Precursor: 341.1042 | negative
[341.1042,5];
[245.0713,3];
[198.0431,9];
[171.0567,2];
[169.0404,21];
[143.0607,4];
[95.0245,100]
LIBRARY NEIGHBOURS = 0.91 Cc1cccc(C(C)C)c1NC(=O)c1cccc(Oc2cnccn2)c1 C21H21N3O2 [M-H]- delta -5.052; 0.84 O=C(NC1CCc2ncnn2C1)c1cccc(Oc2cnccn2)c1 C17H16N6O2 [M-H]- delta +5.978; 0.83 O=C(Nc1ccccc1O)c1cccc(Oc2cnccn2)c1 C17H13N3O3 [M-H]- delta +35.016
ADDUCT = [M-H]-
CANDIDATE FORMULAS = C20H14N4O2 (-0.6 ppm), C14H24F2O3S2 (-5.9 ppm), C13H19N4O5P (+6.3 ppm), C16H20ClFN2O3 (-9.3 ppm); 79 CHNOPSFCl formulas within 10 ppm
FORMULA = C20H14N4O2
FRAGMENTS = 245.0713 C16H9N2O-, 198.0431 C11H6N2O2-, 169.0404 C10H5N2O-, 143.0607 C9H7N2-, 95.0245 C4H3N2O-
GROUPS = amide; benzene ring; pyridine
SMILES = c1ccc(Oc2cnccn2)cc1C(=O)Nc1cccc2ncccc12
INSTRUMENT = Bruker timsTOF Pro 2
COLLISION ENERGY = 40 eV
CCS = 197.2
